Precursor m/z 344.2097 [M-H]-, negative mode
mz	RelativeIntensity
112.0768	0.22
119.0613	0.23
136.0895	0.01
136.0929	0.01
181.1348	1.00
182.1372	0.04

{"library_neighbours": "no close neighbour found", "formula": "C18H27N5O2", "fragments": "181.1348 C10H17N2O-, 119.0613 C7H7N2-, 112.0768 C6H10NO-", "smiles": "O=C(NCC1CC1)C1CCCN(C(=O)NC2CCCc3cn[nH]c32)C1", "name": "N3-(cyclopropylmethyl)-N1-(4,5,6,7-tetrahydro-1H-indazol-7-yl)piperidine-1,3-dicarboxamide", "instrument": "Bruker timsTOF Pro 2", "collision_energy": "40 eV", "ccs": "182.7"}
